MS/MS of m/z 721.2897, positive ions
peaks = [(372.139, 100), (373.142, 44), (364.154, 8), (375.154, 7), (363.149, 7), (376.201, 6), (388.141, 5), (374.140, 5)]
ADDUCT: [2M+Na]+
NEUTRAL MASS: 349.1489
FORMULA: C19H21F2NO3
RDBE: 9
INSTRUMENT: Bruker timsTOF Pro 2
COLLISION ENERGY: 60 eV
CCS: 260.7
